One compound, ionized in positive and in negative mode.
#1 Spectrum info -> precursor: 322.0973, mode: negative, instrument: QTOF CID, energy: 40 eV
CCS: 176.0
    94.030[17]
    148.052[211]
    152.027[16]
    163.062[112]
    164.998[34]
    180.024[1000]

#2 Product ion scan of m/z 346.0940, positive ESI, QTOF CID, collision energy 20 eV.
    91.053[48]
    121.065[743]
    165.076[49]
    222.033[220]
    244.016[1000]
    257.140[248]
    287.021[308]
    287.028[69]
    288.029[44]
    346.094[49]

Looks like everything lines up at 323.1046 from 322.0973 as [M-H]-, 323.1048 from 346.0940 as [M+Na]+ neutral.
{"formula": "C13H17N5O3S", "fragments": "from the [M+Na]+ precursor, 287.021 C10H8N4NaO3S+; 244.016 C9H7N3NaO2S+; 222.033 C9H8N3O2S+", "smiles": "CC(C)NC(=O)NC(=O)CSc1nnc(-c2ccco2)n1C"}
